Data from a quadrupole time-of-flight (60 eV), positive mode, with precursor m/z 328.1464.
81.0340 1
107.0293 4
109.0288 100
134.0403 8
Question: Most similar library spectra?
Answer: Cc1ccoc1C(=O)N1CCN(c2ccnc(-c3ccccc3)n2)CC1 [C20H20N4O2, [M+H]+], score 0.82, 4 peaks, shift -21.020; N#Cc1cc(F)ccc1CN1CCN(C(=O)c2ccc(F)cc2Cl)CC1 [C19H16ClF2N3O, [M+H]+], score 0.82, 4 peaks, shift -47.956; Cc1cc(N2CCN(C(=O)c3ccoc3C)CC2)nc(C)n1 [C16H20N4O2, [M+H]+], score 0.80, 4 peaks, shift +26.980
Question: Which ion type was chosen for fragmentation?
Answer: [M+H]+
Question: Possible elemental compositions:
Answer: C10H20ClF2N7O (+1.6 ppm), C18H18FN3O2 (+2.5 ppm), C11H26N3O4PS (+2.9 ppm), C18H21N3OS (-4.3 ppm); 44 CHNOPSFCl formulas within 10 ppm
Question: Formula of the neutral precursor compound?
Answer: C18H18FN3O2
Question: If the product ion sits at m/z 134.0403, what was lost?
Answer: C10H14N2O2
Question: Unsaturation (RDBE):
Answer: 11
Question: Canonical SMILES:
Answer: Cc1ccc(C(=O)N2CCN(Cc3cc(C#N)ccc3F)CC2)o1
